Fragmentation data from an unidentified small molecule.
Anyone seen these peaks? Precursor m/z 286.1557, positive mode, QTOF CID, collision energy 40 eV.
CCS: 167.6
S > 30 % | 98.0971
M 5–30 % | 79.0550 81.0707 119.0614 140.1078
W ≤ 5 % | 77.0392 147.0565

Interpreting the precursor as [M+H]+ gives M = 286.1557 - 1.0073, i.e. 285.1484 Da.
20 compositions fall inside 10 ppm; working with C16H19N3O2 (+2.4 ppm; RDBE 9).
The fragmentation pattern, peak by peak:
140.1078 C8H14NO+, loss of C8H6N2O
119.0614 C7H7N2+, loss of C9H13NO2
98.0971 C6H12N+, loss of C10H8N2O2
81.0707 C6H9+, loss of C10H11N3O2
79.0550 C6H7+, loss of C10H13N3O2
Fragment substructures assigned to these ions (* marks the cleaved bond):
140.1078 *C(NC(C)=O)C1CCCC1
98.0971 *NC(*)C1CCCC1
81.0707 *C(*)C1CCCC1
79.0550 *c1ccccc1
Matched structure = N-[cyclopentyl(3-phenyl-1,2,4-oxadiazol-5-yl)methyl]acetamide, C16H19N3O2, CC(=O)NC(c1nc(-c2ccccc2)no1)C1CCCC1
